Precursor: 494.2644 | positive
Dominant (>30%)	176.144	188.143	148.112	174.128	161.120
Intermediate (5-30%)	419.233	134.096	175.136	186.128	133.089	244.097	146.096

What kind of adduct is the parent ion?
[M+H]+
Possible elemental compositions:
C17H39F3N7O2PS (-0.9 ppm), C22H36N7O4P (+1.0 ppm), C28H35N3O5 (-1.1 ppm), C22H40ClF4NO4 (-2.2 ppm); 83 CHNOPSFCl formulas within 5 ppm
Which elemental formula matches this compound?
C28H35N3O5
In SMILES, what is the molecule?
CN1C(=O)C23CC4C1(CN2CCC3(C)O)CC1(C(=O)Nc2c1ccc1c2OC=CC(C)(C)O1)C4(C)C
Name:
Paraherquamide
Most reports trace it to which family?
Trichocomaceae
Instrument:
Orbitrap ID-X
CE:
60% (normalized)
